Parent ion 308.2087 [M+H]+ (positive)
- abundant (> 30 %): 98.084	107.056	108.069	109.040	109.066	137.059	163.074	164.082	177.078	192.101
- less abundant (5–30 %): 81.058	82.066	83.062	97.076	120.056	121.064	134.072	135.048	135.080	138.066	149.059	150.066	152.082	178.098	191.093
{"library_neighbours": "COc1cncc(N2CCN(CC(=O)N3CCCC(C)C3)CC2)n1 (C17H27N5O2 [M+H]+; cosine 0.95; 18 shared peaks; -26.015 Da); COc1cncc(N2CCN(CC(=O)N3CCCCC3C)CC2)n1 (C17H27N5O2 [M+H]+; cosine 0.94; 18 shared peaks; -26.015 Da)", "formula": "C15H25N5O2", "precursor_ion": "C15H26N5O2+", "fragments": "177.078 C8H9N4O+, 109.040 C5H5N2O+, 108.069 C6H8N2+", "smiles": "C1CN(CC(=O)NC(C)CC)CCN1c1cncc(OC)n1", "instrument": "Bruker timsTOF Pro 2", "collision_energy": "60 eV", "ccs": "182.1"}
